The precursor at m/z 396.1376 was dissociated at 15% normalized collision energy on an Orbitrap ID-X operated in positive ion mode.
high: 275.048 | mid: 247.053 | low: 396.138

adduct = [M+H]+
candidate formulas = C21H21N3O3S (-0.1 ppm), C13H22F5N3O3S (+0.3 ppm), C13H25N5O5S2 (+1.6 ppm), C22H22NO4P (+4.2 ppm); 69 CHNOPSFCl formulas within 5 ppm
formula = C21H21N3O3S
fragments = 275.048 C13H11N2O3S+, 247.053 C12H11N2O2S+
smiles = COc1ccccc1-n1ccnc(SCC(=O)Nc2cc(C)ccc2C)c1=O
